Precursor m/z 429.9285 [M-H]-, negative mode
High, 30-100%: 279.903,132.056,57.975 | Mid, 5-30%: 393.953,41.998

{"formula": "C14H11ClIN3OS", "precursor_ion": "C14H10ClIN3OS-", "groups": "amide, benzene ring, pyridine, aryl chloride", "smiles": "Cc1ccnc(NC(=S)NC(=O)c2cc(I)ccc2Cl)c1", "instrument": "Orbitrap ID-X", "collision_energy": "NCE 15%"}
